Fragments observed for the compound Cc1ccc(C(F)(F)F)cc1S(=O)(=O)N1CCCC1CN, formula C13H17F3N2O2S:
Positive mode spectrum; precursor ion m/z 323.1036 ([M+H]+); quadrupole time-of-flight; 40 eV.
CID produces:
{82.065, 3%}
{83.073, 2%}
{84.081, 7%}
{109.045, 9%}
{159.042, 100%}
{187.048, 10%}
{223.004, 6%}
{306.077, 2%}
